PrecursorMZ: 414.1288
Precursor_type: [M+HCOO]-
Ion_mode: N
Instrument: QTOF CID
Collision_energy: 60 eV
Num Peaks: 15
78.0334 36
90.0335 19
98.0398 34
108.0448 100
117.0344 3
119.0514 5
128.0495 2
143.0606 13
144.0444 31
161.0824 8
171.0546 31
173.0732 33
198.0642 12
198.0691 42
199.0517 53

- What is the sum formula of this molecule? C17H18F3N3O3
- Compound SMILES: O=C(NCc1coc(-c2ccccc2)n1)N1CC(CO)C(C(F)(F)F)C1
